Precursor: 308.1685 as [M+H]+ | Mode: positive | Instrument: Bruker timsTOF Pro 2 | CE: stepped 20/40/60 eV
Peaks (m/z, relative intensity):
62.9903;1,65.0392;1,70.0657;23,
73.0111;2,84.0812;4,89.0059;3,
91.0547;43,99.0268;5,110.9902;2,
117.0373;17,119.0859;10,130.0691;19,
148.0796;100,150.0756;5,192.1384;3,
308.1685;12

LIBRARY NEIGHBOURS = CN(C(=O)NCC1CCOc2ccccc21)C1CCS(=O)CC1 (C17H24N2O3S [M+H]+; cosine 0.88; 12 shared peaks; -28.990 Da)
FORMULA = C17H25NO2S
FRAGMENTS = 148.0796 C6H14NOS+, 130.0691 C6H12NS+, 117.0373 C5H9OS+, 91.0547 C7H7+, 70.0657 C4H8N+
DIAGNOSTIC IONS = 91.0547 = benzyl/tropylium
SMILES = CCC(CC(=O)N(C)C1CCS(=O)CC1)c1ccccc1
